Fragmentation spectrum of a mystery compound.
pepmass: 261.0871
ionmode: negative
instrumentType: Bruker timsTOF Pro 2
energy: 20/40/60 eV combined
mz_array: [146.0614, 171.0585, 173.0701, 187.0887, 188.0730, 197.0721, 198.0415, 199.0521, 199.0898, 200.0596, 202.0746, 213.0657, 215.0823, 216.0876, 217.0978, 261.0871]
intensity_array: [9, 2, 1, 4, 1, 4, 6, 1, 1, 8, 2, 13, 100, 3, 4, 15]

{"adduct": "[M-H]-", "formula": "C13H14N2O4", "name": "2-[N-methyl-1-(2-oxo-1,2,3,4-tetrahydroquinolin-6-yl)formamido]acetic acid", "smiles": "CN(CC(=O)O)C(=O)c1ccc2c(c1)CCC(=O)N2"}
